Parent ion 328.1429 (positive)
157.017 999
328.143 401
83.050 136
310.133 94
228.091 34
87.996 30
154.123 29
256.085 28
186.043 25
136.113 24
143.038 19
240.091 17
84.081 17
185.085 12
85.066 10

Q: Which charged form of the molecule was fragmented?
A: [M+H]+
Q: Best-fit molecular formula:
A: C15H22ClN3O3
Q: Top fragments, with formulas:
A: 310.133 C15H21ClN3O2+; 228.091 C10H15ClN3O+; 157.017 C6H6ClN2O+; 83.050 C5H7O+
Q: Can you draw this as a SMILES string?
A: Cc1c(Cl)c(C(=O)N2CC(C)(C)OC3(CCOC3)C2)nn1C
Q: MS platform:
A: Bruker timsTOF Pro 2
Q: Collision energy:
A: stepped 20/40/60 eV
Q: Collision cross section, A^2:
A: 172.5
